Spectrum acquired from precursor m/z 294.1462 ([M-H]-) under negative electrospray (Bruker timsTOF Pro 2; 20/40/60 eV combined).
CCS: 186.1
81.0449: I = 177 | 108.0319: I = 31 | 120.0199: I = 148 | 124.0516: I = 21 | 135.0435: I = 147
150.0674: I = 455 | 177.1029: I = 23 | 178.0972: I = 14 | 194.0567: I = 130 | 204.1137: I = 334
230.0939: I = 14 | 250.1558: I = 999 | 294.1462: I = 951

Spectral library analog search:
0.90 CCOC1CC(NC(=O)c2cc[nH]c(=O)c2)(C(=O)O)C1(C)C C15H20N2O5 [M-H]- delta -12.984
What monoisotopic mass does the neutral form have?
295.1532
Give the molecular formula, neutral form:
C14H21N3O4
Which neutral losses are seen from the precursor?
CO2 (carbon dioxide) to 250.1558
Substructures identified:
carboxylic acid, amide, pyrazole
Give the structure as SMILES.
CC1(C)C(OCC)CC1(NC(=O)c1cc(C)[nH]n1)C(=O)O
